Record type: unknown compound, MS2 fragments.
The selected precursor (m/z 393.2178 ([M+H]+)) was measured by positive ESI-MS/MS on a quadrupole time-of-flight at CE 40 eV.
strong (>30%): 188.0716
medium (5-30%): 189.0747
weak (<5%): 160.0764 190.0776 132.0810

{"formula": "C24H28N2O3", "smiles": "Cc1ccccc1C1(CNC(=O)c2ccc3c(c2)CCC(=O)N3C)CCOCC1"}
